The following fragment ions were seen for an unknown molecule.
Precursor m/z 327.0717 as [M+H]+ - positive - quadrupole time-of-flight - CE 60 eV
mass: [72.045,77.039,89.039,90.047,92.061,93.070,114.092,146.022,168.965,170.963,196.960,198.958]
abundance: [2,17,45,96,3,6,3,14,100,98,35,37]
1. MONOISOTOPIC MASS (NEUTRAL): 326.0630
2. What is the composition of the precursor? C14H20BrN2O2+
3. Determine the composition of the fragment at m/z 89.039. C7H5+
4. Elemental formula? C14H19BrN2O2
5. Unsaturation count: 6
6. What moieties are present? amide; benzene ring; aryl bromide
7. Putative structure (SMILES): CCCNC(=O)CCNC(=O)c1cc(C)cc(Br)c1
